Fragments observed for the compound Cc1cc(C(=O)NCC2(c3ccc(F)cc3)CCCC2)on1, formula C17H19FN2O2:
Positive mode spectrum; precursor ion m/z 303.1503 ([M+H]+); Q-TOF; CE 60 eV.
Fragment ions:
115.055 ... 2 [C9H7+], 109.045 ... 100 [C7H6F+], 83.030 ... 14, 82.029 ... 9 [C4H4NO+]
